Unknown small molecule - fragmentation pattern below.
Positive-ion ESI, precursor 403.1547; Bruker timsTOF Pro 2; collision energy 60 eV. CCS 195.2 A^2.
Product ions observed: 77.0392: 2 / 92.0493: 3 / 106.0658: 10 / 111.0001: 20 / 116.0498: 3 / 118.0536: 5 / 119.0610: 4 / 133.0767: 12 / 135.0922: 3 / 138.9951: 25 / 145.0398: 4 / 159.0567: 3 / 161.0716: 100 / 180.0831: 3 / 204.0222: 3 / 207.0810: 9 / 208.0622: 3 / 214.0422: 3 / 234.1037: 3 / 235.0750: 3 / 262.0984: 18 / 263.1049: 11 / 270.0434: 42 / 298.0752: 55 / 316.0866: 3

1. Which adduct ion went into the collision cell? [M+H]+
2. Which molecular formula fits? C20H23ClN4O3
3. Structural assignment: O=C(NCC1CCn2ncc(C(=O)N3CCOCC3)c2C1)c1cccc(Cl)c1
4. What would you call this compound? 3-chloro-N-{[3-(morpholine-4-carbonyl)-4H,5H,6H,7H-pyrazolo[1,5-a]pyridin-5-yl]methyl}benzamide
